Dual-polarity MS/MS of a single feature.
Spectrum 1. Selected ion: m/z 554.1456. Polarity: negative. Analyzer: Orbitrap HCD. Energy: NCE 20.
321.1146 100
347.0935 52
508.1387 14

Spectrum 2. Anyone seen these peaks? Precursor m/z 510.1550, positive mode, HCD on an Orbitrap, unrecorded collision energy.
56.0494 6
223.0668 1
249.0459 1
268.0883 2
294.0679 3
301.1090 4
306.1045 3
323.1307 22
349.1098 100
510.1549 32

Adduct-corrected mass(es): 509.1474 from 554.1456 as [M+HCOO]-; 509.1477 from 510.1550 as [M+H]+.
1. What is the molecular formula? C26H19F4N5O2
2. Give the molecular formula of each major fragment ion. from the [M+HCOO]- precursor, 508.1387 C26H18F4N5O2-
3. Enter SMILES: Cc1cnc(-c2ccc(-c3ccc(NC(=O)Nc4cccc(C(F)(F)F)c4)cc3F)c3c2C(=O)NC3)[nH]1
